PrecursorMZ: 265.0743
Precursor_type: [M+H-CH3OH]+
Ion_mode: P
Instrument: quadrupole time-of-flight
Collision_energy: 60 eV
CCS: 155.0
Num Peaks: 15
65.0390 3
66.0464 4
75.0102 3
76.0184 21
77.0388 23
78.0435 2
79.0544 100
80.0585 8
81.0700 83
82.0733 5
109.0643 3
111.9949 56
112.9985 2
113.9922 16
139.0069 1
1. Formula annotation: C14H17ClN2O3
2. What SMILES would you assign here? COC(=O)C1CCCCC1NC(=O)c1ccc(Cl)cn1
